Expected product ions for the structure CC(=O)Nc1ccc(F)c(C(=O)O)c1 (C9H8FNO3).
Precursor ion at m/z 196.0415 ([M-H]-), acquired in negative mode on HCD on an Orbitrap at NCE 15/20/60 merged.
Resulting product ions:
|mz|intensity|label|
|-----|-----|-----|
|152.0515|100|C8H7FNO-|
|132.0451|11|C8H6NO-|
|110.0408|10|C6H5FN-|
|90.0344|13|C6H4N-|
|82.0293|29||
